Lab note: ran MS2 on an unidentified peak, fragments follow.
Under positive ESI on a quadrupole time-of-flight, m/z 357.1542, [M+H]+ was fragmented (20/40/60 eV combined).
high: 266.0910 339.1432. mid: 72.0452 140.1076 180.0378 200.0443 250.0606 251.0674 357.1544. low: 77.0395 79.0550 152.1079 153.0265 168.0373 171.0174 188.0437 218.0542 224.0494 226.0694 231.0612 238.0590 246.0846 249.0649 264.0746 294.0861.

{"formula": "C16H19F3N4O2", "groups": "amide; alcohol; aniline nitrogen; nitrile; pyridine; piperidine; trifluoromethyl", "smiles": "CN(C)C(=O)CC1(O)CCCN(c2nc(C(F)(F)F)ccc2C#N)C1"}
